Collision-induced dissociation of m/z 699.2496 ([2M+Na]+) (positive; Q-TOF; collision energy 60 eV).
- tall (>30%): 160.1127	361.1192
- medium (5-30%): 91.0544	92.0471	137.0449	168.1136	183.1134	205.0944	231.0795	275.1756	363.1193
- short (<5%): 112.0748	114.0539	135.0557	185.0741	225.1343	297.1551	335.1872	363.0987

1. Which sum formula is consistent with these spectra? C16H22N2O4S
2. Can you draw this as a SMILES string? O=C(C1CCCN1S(=O)(=O)Cc1ccccc1)N1CCOCC1
